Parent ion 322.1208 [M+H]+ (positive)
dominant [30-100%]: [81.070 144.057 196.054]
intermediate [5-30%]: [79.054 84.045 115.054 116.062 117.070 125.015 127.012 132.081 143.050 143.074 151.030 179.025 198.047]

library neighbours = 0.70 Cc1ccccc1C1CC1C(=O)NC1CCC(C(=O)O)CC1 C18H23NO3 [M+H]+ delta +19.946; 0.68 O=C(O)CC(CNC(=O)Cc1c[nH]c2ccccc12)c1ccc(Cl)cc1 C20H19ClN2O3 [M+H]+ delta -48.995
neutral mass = 321.1132
candidate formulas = C8H22ClFN5O3P (+0.8 ppm), C17H20ClNO3 (+1.1 ppm), C16H20NO4P (+1.6 ppm), C15H19N3O3S (-3.7 ppm); 51 CHNOPSFCl formulas within 10 ppm
formula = C17H20ClNO3
fragments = 196.054 C10H11ClNO+; 179.025 C10H8ClO+; 125.015 C7H6Cl+; 84.045 C4H6NO+; 81.070 C6H9+
smiles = O=C(O)C1CCC(NC(=O)C2CC2c2ccccc2Cl)CC1
name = 4-[2-(2-chlorophenyl)cyclopropaneamido]cyclohexane-1-carboxylic acid
instrument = Bruker timsTOF Pro 2
collision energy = 40 eV
ccs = 179.3
